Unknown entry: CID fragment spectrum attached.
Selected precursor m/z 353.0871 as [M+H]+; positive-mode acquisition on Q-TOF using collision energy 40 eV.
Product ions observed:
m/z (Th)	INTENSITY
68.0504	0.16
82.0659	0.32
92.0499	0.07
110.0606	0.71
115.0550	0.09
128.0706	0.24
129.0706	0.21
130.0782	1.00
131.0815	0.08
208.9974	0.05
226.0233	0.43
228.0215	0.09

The [M+H]+ assignment implies a neutral mass of 353.0871 - 1.0073 = 352.0798 Da.
The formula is C16H21BrN2O2 (+3.4 ppm, RDBE 7).
Given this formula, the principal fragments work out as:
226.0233 C10H13BrN+, loss of C6H9NO2
208.9974 C10H10Br+, loss of C6H12N2O2
130.0782 C10H10+, loss of C6H12BrN2O2
129.0706 C10H9+, loss of C6H13BrN2O2
128.0706 C6H10NO2+, loss of C10H12BrN
110.0606 C6H8NO+, loss of C10H14BrNO
92.0499 C6H6N+, loss of C10H16BrNO2
82.0659 C5H8N+, loss of C11H14BrNO2
68.0504 C4H6N+, loss of C12H16BrNO2
Cleaved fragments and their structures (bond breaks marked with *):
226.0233 *NC1(c2cc(Br)ccc2C)CC1
208.9974 *C1(c2cc(Br)ccc2C)CC1
130.0782 *c1ccc(C)c(C2(*)CC2)c1
129.0706 *c1ccc(C)c(C2(*)CC2)c1
Structure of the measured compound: rac-N-[1-(5-bromo-2-methylphenyl)cyclopropyl]-2-[(3R,4S)-4-hydroxypyrrolidin-3-yl]acetamide, C16H21BrN2O2, Cc1ccc(Br)cc1C1(NC(=O)CC2CNCC2O)CC1.
